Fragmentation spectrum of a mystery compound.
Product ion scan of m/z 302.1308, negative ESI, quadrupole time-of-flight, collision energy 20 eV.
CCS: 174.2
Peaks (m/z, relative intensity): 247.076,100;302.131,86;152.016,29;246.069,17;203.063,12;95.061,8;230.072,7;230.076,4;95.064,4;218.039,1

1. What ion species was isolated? [M-H]-
2. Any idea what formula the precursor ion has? C16H17FN3O2-
3. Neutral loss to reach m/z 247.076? C4H7
4. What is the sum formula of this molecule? C16H18FN3O2
5. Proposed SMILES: CCn1cc(C(=O)Nc2ccc(F)cc2OCC2CC2)cn1
